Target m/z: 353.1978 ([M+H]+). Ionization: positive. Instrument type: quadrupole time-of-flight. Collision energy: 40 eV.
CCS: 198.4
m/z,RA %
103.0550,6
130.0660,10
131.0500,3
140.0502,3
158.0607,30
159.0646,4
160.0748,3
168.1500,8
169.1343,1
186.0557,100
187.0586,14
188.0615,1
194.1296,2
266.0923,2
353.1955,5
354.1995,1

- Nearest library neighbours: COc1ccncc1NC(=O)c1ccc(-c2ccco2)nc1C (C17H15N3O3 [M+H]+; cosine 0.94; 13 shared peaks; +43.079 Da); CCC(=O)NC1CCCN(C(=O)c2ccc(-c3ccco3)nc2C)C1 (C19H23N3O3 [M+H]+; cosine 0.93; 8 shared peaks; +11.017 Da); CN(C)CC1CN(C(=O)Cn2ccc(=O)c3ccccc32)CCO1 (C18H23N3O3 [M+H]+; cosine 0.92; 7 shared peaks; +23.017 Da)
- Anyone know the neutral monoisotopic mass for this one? 352.1899
- Formula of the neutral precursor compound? C20H24N4O2
- Which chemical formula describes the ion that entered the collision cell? C20H25N4O2+
- Tentative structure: Cc1nc(-c2ccco2)ccc1C(=O)Nc1cc(CC(C)(C)C)nn1C
